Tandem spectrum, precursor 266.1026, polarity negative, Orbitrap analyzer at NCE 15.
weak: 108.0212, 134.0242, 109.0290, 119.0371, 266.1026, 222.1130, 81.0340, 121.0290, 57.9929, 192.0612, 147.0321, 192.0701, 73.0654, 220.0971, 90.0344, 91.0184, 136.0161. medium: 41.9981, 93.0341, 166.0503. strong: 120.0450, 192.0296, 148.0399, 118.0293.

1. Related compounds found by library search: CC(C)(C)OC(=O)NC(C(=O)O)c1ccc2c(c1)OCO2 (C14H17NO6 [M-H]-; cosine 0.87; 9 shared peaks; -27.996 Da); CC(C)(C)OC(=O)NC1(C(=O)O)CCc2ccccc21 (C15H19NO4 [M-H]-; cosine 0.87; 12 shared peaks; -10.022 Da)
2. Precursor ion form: [M-H]-
3. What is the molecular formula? C13H17NO5
4. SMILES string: CC(C)(C)OC(=O)NC(C(=O)O)c1ccc(O)cc1
